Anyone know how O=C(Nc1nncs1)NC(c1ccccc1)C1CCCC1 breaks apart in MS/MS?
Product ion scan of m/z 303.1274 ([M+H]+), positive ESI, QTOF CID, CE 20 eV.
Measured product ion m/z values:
**ABUNDANT** 102.0129, 159.1183
**LESS ABUNDANT** 81.0712, 91.0550, 145.0185, 303.1268
CCS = 174.1
